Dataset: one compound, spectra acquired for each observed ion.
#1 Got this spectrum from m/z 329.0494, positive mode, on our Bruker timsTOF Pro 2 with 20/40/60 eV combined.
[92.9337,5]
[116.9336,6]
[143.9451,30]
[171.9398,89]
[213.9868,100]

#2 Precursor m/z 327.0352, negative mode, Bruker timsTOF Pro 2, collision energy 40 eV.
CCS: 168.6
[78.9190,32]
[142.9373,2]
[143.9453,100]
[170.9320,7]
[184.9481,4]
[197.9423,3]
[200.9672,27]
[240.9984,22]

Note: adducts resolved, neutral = 328.0421 from 329.0494 as [M+H]+, 328.0425 from 327.0352 as [M-H]-.
Deduce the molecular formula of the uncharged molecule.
C13H17BrN2O3
Note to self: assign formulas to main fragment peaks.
from the [M+H]+ precursor, 213.9868 C8H9BrNO+; 171.9398 C5H3BrNO+; 143.9451 C4H3BrN+
Identify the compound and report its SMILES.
CC(C)n1cc(Br)cc1C(=O)N(CC(=O)O)C1CC1
